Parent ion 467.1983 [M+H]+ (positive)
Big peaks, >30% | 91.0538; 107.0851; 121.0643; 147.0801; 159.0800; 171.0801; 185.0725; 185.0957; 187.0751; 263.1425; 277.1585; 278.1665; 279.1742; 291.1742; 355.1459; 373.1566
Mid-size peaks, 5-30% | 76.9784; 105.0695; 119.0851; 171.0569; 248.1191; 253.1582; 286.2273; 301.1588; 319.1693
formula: C25H32ClFO5
fragments: 373.1566 C22H26ClO3+, 355.1459 C22H24ClO2+, 159.0800 C11H11O+, 147.0801 C10H11O+, 121.0643 C8H9O+
smiles: C12CC(C)C(OC(=O)CC)(C(=O)CCl)C1(C)CC(O)C1(F)C2CCC2=CC(=O)C=CC21C
name: Clobetasol propionate
instrument: Orbitrap ID-X
collision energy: NCE 15/20/30/60 merged
